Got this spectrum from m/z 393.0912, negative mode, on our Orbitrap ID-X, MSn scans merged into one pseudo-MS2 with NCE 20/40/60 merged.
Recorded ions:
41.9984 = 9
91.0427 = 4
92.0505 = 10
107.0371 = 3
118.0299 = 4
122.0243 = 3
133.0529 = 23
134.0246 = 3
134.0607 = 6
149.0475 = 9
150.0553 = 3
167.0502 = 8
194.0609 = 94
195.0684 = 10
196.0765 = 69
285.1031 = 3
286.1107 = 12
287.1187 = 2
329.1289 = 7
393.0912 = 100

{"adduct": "[M-H]-", "formula": "C21H18N2O4S", "precursor_ion": "C21H17N2O4S-", "fragments": "196.0765 C13H10NO-, 194.0609 C13H8NO-, 133.0529 C8H7NO-", "diagnostic_ions": "41.9984 = cyanate", "smiles": "O=C(C)Nc1ccc(S(=O)(=O)Nc2ccc(C(=O)c3ccccc3)cc2)cc1"}
